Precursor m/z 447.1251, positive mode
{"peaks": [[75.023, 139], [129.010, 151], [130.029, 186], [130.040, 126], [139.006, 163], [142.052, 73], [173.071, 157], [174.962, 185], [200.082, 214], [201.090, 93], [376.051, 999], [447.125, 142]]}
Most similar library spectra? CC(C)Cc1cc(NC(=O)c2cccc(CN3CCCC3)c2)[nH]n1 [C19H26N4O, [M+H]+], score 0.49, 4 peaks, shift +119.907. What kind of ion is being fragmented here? [M+H]+. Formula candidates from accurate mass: C21H23ClN4O3S (-0.3 ppm), C17H21F2N4O6P (+2.6 ppm), C14H26ClF3O10 (+2.6 ppm), C18H23FN2O8S (+4.3 ppm), C16H31O8PS2 (-4.4 ppm); 159 CHNOPSFCl formulas within 5 ppm. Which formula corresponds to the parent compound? C21H23ClN4O3S. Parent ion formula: C21H24ClN4O3S+. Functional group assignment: tertiary amine, sulfonamide, benzene ring, pyrrolidine, aryl chloride. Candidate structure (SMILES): O=c1c2ccccc2c(CNS(=O)(=O)c2cccc(Cl)c2)nn1CCN1CCCC1. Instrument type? Orbitrap ID-X, MSn scans merged into one pseudo-MS2. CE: merged NCE 20/40/45/60.
